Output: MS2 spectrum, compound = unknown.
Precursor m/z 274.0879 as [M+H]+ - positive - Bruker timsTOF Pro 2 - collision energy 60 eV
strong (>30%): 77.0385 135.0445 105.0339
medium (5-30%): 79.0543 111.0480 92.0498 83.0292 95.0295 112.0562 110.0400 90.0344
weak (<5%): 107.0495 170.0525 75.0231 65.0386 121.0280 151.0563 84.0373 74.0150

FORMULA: C15H12FNO3
RDBE: 10
SMILES: O=C(Cc1ccc2c(c1)OCO2)Nc1ccccc1F
